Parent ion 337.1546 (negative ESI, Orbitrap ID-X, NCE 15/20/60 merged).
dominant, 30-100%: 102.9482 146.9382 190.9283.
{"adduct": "[M+Cl]-", "neutral_mass": "302.1855", "candidate_formulas": "C15H22N6O (-1.0 ppm), C17H25F3O (-1.8 ppm), C20H24F2 (+2.0 ppm), C10H22F4N6 (+3.3 ppm); 8 CHNOPSFCl formulas within 5 ppm", "formula": "C15H22N6O"}
